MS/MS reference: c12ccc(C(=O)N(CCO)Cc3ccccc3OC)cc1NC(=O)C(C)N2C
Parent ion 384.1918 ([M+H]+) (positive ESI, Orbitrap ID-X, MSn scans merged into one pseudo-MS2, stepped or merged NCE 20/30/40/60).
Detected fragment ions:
(203.082,100)[C11H11N2O2+] (121.065,79)[C8H9O+] (160.063,54)[C9H8N2O+] (91.054,46)[C7H7+] (65.039,26)[C5H5+]
(131.060,18)[C8H7N2+] (109.065,16)[C7H9O+] (132.068,14)[C8H8N2+]
